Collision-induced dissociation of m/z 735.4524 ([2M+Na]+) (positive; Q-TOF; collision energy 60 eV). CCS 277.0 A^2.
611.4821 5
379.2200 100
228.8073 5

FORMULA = C19H28N6O
PRECURSOR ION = C38H56N12NaO2+
